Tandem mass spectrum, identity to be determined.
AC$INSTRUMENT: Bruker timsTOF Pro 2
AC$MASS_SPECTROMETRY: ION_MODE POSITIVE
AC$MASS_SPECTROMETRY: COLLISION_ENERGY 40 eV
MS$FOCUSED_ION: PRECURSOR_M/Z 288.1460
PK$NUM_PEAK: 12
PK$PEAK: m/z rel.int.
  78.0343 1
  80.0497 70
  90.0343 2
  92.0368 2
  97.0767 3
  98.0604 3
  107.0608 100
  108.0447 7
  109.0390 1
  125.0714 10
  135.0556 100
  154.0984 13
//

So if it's [M+H]+, the molecule itself is 288.1460 - 1.0073 = 287.1387 Da.
Against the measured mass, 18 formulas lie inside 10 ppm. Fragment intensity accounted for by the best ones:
C14H17N5O2 +1.7 ppm, 100%
C11H18FN5O3 -2.2 ppm, 100%
C12H22N3O3P -4.0 ppm, 100%
C13H22ClN3O2 -4.6 ppm, 67%
C9H18ClN9 +4.7 ppm, 96%
Rather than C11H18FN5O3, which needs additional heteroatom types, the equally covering C14H17N5O2 is selected (+1.7 ppm, RDBE 9).
Subformula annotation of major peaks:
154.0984 C7H12N3O+, loss of C7H6N2O
135.0556 C7H7N2O+, loss of C7H11N3O
125.0714 C6H9N2O+, loss of C8H9N3O
108.0447 C6H6NO+, loss of C8H12N4O
107.0608 C6H7N2+, loss of C8H11N3O2
80.0497 C5H6N+, loss of C9H12N4O2
On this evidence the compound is 5-[1-(3-cyclopropyl-1H-pyrazole-4-carbonyl)pyrrolidin-3-yl]-3-methyl-1,2,4-oxadiazole (C14H17N5O2), SMILES Cc1noc(C2CCN(C(=O)c3c[nH]nc3C3CC3)C2)n1.
